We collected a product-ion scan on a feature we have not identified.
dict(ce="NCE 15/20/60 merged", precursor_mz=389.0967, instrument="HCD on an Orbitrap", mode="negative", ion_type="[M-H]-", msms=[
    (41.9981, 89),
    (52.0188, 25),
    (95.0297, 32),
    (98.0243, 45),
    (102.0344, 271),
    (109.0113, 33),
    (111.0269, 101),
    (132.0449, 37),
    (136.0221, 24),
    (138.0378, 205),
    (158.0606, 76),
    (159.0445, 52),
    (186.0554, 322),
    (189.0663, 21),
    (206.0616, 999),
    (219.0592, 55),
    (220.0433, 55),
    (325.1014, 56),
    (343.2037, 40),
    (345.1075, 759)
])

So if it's [M-H]-, the molecule itself is 389.0967 + 1.0073 = 390.1040 Da.
Formula: C19H19FN2O4S, -2.5 ppm, RDBE 11 (one of 88 candidates at 5 ppm).
Fragment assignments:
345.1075 C18H18FN2O2S-, loss of carbon dioxide (CO2)
186.0554 C11H8NO2-, loss of C8H10FNO2S
138.0378 C7H8NS-, loss of C12H10FNO4
111.0269 C6H7S-, loss of C13H11FN2O4
102.0344 C7H4N-, loss of C12H14FNO4S
Rough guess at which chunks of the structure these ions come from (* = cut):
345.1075 *C(NC(=O)CCC(=O)N1CCc2sccc2C1)c1ccccc1F
138.0378 *N1CCc2sccc2C1
Hence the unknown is O=C(CCC(=O)N1CCc2sccc2C1)NC(C(=O)O)c1ccccc1F, corresponding to C19H19FN2O4S.
